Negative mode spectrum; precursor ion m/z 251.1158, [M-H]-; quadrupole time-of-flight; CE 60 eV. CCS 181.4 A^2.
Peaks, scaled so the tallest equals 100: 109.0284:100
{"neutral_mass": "252.1222", "formula": "C11H16N4O3", "smiles": "C1CCC1(CO)NC(=O)Nc1ccnc(OC)n1"}
